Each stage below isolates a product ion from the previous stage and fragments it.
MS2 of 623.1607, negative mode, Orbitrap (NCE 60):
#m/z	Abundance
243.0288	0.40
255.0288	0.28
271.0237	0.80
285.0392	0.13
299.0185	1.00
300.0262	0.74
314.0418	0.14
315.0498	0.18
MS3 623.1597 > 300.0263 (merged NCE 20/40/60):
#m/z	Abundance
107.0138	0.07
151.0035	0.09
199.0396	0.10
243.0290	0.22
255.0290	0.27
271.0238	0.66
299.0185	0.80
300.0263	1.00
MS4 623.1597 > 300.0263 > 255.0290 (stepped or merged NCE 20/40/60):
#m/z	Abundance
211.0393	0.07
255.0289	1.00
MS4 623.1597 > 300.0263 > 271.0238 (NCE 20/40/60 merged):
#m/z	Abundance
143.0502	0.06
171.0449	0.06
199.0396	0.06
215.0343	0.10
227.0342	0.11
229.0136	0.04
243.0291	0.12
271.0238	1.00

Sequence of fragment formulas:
C28H31O16- -(C13H23O9)-> C15H8O7- -(CHO2)-> C14H7O5-
C28H31O16- -(C13H23O9)-> C15H8O7- -(CHO)-> C14H7O6-
1. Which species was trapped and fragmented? [M-H]-
2. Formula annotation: C28H32O16
3. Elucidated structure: COc1cc(-c2oc3cc(O)cc(O)c3c(=O)c2OC2OC(COC3OC(C)C(O)C(O)C3O)C(O)C(O)C2O)ccc1O
4. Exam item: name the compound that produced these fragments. Narcissoside
